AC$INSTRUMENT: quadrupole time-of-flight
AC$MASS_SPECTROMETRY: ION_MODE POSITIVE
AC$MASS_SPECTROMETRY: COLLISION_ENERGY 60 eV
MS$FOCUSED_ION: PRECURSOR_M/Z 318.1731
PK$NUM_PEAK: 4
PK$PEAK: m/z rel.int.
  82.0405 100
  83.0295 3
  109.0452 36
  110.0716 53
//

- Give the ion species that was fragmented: [M+H]+
- Exact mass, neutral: 317.1652
- Which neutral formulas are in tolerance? C15H27NO4S (-0.8 ppm), C16H20FN5O (+2.0 ppm), C12H25F2NO6 (+2.6 ppm), C13H24FN5OS (-8.6 ppm); 24 CHNOPSFCl formulas within 10 ppm
- What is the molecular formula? C16H20FN5O
- Molecular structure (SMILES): C(C)n1ncc(CNC2CCN(Cc3ccc(F)cc3)C2=O)n1
